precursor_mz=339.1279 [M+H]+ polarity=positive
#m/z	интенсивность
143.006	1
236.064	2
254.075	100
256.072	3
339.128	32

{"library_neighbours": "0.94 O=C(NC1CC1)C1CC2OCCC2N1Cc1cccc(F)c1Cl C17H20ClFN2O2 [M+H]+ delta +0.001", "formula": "C17H20ClFN2O2", "fragments": "254.075 C13H14ClFNO+", "smiles": "O=C(NC1CC1)C1CC2OCCC2N1Cc1cc(F)ccc1Cl", "instrument": "Bruker timsTOF Pro 2", "collision_energy": "20 eV", "ccs": "171.8"}
